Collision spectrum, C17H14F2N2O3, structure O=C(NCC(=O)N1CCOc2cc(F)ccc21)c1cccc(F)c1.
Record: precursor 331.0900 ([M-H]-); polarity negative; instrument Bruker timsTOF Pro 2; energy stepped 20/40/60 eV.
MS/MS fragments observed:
111.0264 7
116.0152 2
125.0280 3 C6H4FNO-
126.0365 9 C6H5FNO-
134.0413 7 C8H5FN-
136.0200 11 C7H3FNO-
150.0370 5
152.0518 100 C8H7FNO-
178.0310 24 C9H5FNO2-
Ion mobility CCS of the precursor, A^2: 173.0
